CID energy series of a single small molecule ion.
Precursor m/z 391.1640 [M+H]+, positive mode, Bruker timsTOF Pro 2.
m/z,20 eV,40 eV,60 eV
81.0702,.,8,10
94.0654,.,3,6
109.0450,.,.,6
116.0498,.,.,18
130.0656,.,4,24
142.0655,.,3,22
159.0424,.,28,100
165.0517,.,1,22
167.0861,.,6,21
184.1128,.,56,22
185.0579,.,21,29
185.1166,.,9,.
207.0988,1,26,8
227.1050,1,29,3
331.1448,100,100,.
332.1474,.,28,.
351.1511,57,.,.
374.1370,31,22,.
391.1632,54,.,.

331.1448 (C21H19N2O2+) rules the low-energy spectrum, and 159.0424 (C8H6F3+) rules the high-energy one.
- Can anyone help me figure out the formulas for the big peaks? 374.1370 C21H19F3NO2+, 351.1511 C21H20FN2O2+, 331.1448 C21H19N2O2+, 227.1050 C13H14F3+, 185.0579 C10H8F3+, 159.0424 C8H6F3+
- Deduce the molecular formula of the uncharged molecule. C21H21F3N2O2
- Give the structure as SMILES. NC(=O)c1cccc(NC(=O)C2(c3cccc(C(F)(F)F)c3)CCCCC2)c1
- Putative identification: 3-{1-[3-(trifluoromethyl)phenyl]cyclohexaneamido}benzamide
